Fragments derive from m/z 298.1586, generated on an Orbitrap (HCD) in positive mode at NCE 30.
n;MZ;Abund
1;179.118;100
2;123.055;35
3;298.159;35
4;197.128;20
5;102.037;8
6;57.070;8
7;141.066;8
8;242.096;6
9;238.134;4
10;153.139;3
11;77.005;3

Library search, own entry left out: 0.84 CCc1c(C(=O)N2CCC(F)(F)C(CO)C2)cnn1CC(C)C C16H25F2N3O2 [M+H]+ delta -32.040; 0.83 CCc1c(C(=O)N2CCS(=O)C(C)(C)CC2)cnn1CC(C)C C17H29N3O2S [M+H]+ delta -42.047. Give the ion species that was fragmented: [M+H]+. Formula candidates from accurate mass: C12H17F2N7 (-0.1 ppm), C14H23N3O2S (+0.8 ppm), C22H19N (-1.4 ppm), C9H24ClN7S (+3.6 ppm), C9H18F3N7O (-3.9 ppm); 11 CHNOPSFCl formulas within 5 ppm. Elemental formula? C14H23N3O2S. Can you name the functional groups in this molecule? amide; pyrazole. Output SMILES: CCc1c(C(=O)N2CC[S+]([O-])CC2)cnn1CC(C)C.
